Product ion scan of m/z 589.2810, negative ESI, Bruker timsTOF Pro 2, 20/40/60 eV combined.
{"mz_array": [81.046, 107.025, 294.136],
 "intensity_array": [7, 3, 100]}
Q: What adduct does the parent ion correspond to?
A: [2M-H]-
Q: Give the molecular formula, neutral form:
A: C16H17N5O
Q: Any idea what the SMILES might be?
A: Cn1cc(CNC(=O)Cc2ccn[nH]2)c(-c2ccccc2)n1
